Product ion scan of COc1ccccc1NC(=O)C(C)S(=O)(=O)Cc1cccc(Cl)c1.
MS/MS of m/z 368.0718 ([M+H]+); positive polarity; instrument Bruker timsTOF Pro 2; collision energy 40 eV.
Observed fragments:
108.0453	197
123.0688	698
125.0161	999
148.0768	111
150.0558	93
161.0847	113
CCS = 172.1
